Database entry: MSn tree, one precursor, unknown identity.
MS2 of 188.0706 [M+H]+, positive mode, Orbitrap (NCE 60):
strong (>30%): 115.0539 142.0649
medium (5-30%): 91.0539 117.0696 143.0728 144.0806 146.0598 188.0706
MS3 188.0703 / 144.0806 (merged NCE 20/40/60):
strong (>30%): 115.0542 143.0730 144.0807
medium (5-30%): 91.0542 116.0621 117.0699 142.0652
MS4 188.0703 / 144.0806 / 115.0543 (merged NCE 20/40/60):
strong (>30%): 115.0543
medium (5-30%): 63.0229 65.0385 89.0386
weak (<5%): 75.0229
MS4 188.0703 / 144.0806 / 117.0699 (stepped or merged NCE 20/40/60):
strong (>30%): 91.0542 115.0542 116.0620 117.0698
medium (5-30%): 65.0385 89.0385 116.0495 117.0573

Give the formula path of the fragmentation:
C11H10NO2+, minus CO2 gives C10H10N+, minus CH3N gives C9H7+
C11H10NO2+, minus CO2 gives C10H10N+, minus CHN gives C9H9+
FORMULA	C11H9NO2
SMILES	c1ccc2cc(C)ncc2c1C(=O)O
